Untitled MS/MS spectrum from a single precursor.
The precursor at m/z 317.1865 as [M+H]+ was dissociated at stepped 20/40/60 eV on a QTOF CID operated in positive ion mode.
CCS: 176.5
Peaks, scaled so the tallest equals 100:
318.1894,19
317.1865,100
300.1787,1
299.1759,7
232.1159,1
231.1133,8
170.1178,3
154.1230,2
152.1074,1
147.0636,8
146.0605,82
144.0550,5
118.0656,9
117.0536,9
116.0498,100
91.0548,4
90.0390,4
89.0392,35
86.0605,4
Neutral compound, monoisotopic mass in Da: 316.1787. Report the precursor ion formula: C18H25N2O3+. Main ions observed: 146.0605 C9H8NO+; 116.0498 C8H6N+; 89.0392 C7H5+. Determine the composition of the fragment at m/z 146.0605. C9H8NO+. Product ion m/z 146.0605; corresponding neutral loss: C9H17NO2. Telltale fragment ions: 91.0548 = benzyl/tropylium. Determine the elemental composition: C18H24N2O3. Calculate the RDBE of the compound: 8. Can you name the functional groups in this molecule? alcohol; methoxy; tertiary amine; nitrile; benzene ring; morpholine. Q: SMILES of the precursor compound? O1CCN(Cc2cc(C#N)ccc2OC)C(C2CCCC2O)C1.
